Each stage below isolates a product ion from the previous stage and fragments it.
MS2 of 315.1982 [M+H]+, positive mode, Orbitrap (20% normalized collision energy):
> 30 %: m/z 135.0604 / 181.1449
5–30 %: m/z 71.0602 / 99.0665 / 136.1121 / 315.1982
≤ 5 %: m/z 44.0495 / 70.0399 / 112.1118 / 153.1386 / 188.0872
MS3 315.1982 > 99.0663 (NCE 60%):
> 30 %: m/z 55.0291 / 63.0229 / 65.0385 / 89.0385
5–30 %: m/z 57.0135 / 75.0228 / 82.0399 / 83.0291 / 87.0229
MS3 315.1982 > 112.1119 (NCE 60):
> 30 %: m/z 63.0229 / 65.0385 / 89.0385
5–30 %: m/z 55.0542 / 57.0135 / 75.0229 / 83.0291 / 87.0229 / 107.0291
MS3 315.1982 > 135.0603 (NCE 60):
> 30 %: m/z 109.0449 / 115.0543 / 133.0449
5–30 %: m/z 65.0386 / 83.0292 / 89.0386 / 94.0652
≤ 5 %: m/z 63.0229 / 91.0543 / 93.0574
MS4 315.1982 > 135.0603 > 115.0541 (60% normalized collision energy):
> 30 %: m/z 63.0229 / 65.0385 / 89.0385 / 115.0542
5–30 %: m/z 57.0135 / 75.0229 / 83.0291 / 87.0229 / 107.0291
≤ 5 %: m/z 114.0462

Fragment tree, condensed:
C18H24FN4+ -(C15H17F)-> C3H7N4+
C18H24FN4+ -(C11H10FN3)-> C7H14N+
C18H24FN4+ -(C9H16N4)-> C9H8F+ -(FH)-> C9H7+
Empirical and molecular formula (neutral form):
C18H23FN4
Top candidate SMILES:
Fc1cccc2c1CCC2n1cc(CNC2CCCCC2)nn1
